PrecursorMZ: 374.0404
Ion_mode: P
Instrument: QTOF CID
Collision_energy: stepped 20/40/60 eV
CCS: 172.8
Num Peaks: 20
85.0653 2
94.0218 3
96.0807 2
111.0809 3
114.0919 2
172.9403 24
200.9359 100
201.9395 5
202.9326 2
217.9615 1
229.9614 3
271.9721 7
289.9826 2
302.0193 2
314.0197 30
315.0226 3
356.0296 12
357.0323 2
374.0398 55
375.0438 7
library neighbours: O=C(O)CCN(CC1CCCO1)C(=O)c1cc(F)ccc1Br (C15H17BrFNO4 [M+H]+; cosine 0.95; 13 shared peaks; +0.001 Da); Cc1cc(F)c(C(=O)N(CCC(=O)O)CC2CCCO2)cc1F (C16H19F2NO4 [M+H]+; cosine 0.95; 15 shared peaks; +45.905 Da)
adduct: [M+H]+
neutral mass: 373.0325
formula: C15H17BrFNO4
neutral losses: H2O (water) to 356.0296; C2H4O2 (acetic acid) to 314.0197
smiles: O=C(O)CCN(CC1CCCO1)C(=O)c1cc(Br)ccc1F
name: 3-[1-(5-bromo-2-fluorophenyl)-N-[(oxolan-2-yl)methyl]formamido]propanoic acid
